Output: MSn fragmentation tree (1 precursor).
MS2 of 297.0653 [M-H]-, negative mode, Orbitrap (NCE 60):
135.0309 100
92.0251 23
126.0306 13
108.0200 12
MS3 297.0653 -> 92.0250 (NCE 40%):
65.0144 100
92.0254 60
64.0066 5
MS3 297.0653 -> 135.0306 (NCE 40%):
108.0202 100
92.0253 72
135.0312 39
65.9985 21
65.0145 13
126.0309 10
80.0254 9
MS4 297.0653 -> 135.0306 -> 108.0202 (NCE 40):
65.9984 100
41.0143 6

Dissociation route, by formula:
C11H13N4O4S- -(C6H10O3S)-> C5H3N4O- -(CHN)-> C4H2N3O-
Question: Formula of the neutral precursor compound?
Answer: C11H14N4O4S
Question: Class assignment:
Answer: Nucleosides, nucleotides, and analogues > 5-deoxyribonucleosides > 5-deoxy-5-thionucleosides
Question: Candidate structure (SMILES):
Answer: CSCC1OC(n2cnc3c(=O)nc[nH]c32)C(O)C1O
Question: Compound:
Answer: 5'-Methylthioinosine
